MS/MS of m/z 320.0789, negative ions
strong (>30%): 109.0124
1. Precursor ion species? [M-H]-
2. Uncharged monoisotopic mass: 321.0857
3. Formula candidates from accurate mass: C16H19NO2S2 (+1.4 ppm), C13H12FN5O4 (-3.6 ppm), C15H15NO7 (+4.1 ppm), C13H21Cl2N3S (+8.9 ppm), C9H20FNO8S (-9.9 ppm); 63 CHNOPSFCl formulas within 10 ppm
4. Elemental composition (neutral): C16H19NO2S2
5. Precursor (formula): C16H18NO2S2-
6. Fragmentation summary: 109.0124 C6H5S-
7. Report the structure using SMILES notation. Cc1ccc(S(=O)(=O)NCCSc2ccccc2)c(C)c1
8. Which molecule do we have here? 2,4-dimethyl-N-[2-(phenylsulfanyl)ethyl]benzene-1-sulfonamide
9. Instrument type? Bruker timsTOF Pro 2
10. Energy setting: 40 eV
11. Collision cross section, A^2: 175.2
